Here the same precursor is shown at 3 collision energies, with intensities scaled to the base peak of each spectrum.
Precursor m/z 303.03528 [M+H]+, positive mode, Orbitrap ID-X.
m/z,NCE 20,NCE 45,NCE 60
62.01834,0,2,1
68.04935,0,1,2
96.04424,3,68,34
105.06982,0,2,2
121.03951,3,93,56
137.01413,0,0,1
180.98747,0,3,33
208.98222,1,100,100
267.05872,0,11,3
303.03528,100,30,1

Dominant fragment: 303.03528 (C15H12ClN2OS+) at low energy, 208.98222 (C10H6ClOS+) at high energy.
FRAGMENTS	267.05872 C15H11N2OS+; 208.98222 C10H6ClOS+; 180.98747 C9H6ClS+; 121.03951 C6H5N2O+
FORMULA	C15H11ClN2OS
SMILES	Cc1ccc2c(Cl)c(C(=O)Nc3cccnc3)sc2c1
